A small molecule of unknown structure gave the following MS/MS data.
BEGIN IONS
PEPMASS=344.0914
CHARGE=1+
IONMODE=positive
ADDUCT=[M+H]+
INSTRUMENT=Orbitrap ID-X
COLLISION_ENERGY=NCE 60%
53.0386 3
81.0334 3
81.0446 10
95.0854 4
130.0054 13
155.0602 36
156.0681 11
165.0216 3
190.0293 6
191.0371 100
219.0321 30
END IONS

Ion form [M+H]+; neutral M computed as 344.0914 - 1.0073 = 343.0841.
My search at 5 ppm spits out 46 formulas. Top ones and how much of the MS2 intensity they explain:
C11H11F2N7O4 +0.2 ppm, 100%
C16H14ClN5O2 +1.5 ppm, 100%
C15H14N5O3P +2.0 ppm, 100%
Although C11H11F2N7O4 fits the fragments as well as C16H14ClN5O2 does, the formula is C16H14ClN5O2 (+1.5 ppm, RDBE 12).
Major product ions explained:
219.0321 C11H8ClN2O+, loss of C5H7N3O
191.0371 C10H8ClN2+, loss of C6H7N3O2
165.0216 C8H6ClN2+, loss of C8H9N3O2
156.0681 C10H8N2+, loss of C6H7ClN3O2
155.0602 C10H7N2+, loss of C6H8ClN3O2
81.0446 C4H5N2+, loss of C12H10ClN3O2
81.0334 C5H5O+, loss of C11H10ClN5O
Interpreted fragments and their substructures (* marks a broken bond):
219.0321 *CCc1nc2ccc(Cl)cn2c(=O)c1C*
81.0446 *Cn1cccn1
Identified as O=C(Cn1cccn1)N1CCc2nc3ccc(Cl)cn3c(=O)c2C1 (molecular formula C16H14ClN5O2).
